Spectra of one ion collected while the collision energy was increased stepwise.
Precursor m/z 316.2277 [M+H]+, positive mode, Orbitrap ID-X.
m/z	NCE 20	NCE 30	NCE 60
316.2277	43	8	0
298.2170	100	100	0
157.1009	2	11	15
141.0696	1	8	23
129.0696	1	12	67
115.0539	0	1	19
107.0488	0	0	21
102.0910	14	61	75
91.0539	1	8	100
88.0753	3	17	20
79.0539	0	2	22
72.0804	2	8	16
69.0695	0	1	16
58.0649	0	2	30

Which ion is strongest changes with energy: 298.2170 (C20H28NO+) at the low end, 91.0539 (C7H7+) at the high end.
Question: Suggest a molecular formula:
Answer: C20H29NO2
Question: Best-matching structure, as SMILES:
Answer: CCN(CC#CCC(O)(c1ccccc1)C1CCCC1)CCO
